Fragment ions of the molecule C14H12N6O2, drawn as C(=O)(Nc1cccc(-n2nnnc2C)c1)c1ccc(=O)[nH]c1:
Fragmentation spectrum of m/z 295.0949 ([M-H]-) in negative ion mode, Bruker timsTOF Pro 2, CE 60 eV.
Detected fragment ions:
Intense, over 30%	93.0227, 94.0306 [C5H4NO-], 158.0358
Moderate, 5 to 30%	115.0301, 119.0249 [C6H3N2O-], 131.0470, 145.0632, 208.0508
Collision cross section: 169.9
